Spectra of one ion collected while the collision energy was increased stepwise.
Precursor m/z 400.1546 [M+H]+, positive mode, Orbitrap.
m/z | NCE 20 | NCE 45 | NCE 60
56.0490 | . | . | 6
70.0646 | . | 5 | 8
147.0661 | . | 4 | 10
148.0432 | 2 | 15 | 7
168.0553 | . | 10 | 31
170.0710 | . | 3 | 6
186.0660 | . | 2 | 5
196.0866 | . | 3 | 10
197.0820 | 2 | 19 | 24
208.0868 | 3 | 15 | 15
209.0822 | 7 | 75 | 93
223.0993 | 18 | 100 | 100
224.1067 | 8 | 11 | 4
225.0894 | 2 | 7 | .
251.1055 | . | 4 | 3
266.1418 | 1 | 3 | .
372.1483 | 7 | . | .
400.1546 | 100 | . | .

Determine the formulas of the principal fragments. 148.0432 C5H10NO2S+. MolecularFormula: C18H21N7O2S. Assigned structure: CN(CC1CN(c2ncnc3c2nnn3-c2ccccc2)C1)S(=O)(=O)C1CC1.
